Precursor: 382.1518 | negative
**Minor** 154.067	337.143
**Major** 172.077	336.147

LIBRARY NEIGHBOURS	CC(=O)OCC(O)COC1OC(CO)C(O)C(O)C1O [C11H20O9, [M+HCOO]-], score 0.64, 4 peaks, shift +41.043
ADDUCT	[M+HCOO]-
FORMULA	C18H19N5O2
SMILES	O=C(NCc1nnc2n1CCC2)NC(c1ccccc1)c1ccco1
INSTRUMENT	Bruker timsTOF Pro 2
COLLISION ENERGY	20 eV
CCS	191.3
